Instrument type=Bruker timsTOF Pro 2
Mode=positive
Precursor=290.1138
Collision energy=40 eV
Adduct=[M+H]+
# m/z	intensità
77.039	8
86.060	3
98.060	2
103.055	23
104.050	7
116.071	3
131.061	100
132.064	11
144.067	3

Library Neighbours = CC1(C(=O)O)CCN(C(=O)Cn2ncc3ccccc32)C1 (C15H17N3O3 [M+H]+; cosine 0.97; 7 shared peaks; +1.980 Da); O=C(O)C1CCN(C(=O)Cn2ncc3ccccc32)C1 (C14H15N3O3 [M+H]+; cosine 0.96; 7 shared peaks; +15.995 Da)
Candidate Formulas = C14H15N3O4 (+0.9 ppm), C8H16N7O3P (+4.5 ppm), C14H15F4NO (-8.5 ppm), C12H14F3N3O2 (+9.4 ppm); 32 CHNOPSFCl formulas within 10 ppm
Formula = C14H15N3O4
Fragments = 131.061 C8H7N2+; 86.060 C4H8NO+; 77.039 C6H5+
Rdbe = 9
Smiles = O=C(O)C1COCCN1C(=O)Cn1ncc2ccccc21
